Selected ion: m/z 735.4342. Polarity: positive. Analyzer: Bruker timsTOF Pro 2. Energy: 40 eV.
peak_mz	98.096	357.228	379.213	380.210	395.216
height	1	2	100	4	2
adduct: [2M+Na]+
neutral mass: 356.2212
formula: C20H28N4O2
smiles: C1CCC(c2c(C)n[nH]c2C)N(C(=O)NC2CCCc3occc32)CC1
